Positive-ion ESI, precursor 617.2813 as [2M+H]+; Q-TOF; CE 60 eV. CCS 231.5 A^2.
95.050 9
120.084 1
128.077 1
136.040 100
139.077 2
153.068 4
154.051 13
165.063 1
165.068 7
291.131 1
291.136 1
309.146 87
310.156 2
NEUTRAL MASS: 308.1372
FORMULA: C15H20N2O5
RDBE: 7
SMILES: C(=O)(NCC(C(=O)O)C1CCOCC1)c1ccc(=O)n(C)c1
